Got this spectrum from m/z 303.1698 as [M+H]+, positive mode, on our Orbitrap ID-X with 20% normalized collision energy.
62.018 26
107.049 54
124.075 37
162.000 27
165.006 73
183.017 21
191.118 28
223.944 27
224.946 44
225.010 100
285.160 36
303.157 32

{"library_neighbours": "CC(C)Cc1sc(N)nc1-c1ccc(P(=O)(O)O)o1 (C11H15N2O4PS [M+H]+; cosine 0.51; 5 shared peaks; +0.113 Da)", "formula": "C17H22N2O3", "fragments": "285.160 C17H21N2O2+; 191.118 C11H15N2O+; 124.075 C7H10NO+; 107.049 C7H7O+", "neutral_losses": "H2O (water) to 285.160", "smiles": "O=C(NCCCc1ccccc1)NCCC(O)c1ccoc1"}
